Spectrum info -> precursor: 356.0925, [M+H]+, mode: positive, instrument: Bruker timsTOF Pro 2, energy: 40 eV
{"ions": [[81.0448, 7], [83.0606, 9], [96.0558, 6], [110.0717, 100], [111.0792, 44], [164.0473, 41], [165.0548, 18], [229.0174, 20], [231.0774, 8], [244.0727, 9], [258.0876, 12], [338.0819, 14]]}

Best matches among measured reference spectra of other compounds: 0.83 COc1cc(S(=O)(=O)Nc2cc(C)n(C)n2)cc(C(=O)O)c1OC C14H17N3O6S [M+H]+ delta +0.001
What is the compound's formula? C14H17N3O6S
Assigned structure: COc1cc(S(=O)(=O)N(C)c2ccn(C)n2)cc(C(=O)O)c1OC
